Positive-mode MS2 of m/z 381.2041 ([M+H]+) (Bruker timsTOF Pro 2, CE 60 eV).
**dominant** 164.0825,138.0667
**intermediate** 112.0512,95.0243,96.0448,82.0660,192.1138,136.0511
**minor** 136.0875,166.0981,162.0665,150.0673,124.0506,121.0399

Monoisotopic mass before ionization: 380.1961. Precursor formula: C20H25N6O2+. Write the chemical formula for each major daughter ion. 164.0825 C8H10N3O+; 138.0667 C6H8N3O+; 95.0243 C4H3N2O+. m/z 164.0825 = C8H10N3O+. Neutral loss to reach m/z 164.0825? C12H15N3O. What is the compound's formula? C20H24N6O2. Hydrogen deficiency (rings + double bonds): 12. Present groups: tertiary amine; aniline nitrogen; benzene ring; piperazine; pyrimidine. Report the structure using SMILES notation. CCOc1ccnc(N2CCN(Cc3nc4ccccc4c(=O)n3C)CC2)n1.
